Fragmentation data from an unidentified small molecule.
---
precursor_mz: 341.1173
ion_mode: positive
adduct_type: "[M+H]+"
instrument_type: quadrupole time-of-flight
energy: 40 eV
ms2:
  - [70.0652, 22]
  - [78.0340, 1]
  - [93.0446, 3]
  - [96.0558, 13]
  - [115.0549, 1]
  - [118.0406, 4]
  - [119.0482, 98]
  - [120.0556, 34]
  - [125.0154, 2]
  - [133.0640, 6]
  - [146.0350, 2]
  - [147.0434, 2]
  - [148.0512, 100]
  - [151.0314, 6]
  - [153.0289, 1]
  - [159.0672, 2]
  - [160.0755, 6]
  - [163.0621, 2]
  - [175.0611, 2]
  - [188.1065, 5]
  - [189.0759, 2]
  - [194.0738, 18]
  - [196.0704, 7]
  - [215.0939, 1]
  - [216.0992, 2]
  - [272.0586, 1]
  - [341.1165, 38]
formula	C18H17ClN4O
smiles	O=C(c1ccc2nncn2c1)N1CCCC1Cc1ccccc1Cl
